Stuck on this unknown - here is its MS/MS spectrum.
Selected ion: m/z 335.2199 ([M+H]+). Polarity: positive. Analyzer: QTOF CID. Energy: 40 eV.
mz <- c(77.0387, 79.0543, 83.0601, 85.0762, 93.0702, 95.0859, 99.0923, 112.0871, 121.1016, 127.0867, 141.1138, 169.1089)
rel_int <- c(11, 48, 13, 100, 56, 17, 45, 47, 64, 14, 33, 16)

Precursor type [M+H]+; M(neutral) = 335.2199 - 1.0073 = 334.2126 Da.
Within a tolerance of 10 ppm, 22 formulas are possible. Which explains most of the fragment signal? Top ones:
C13H27FN6O3 -0.7 ppm, 98%
C14H31N4O3P -2.3 ppm, 98%
C16H26N6O2 +2.7 ppm, 100%
C11H27ClN10 +5.3 ppm, 98%
C11H24F2N10 -8.1 ppm, 100%
Fragments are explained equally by C16H26N6O2 and C11H24F2N10; identified formula C16H26N6O2 (+2.7 ppm, RDBE 7).
Explaining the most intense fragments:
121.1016 C9H13+, loss of C7H14N6O2
99.0923 C5H11N2+, loss of C11H16N4O2
93.0702 C7H9+, loss of C9H18N6O2
85.0762 C4H9N2+, loss of C12H18N4O2
79.0543 C6H7+, loss of C10H20N6O2
The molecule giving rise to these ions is C1CCCC(CCC(=O)N2CCN(C(=O)Cn3cnnn3)CC2)C1 (C16H26N6O2).
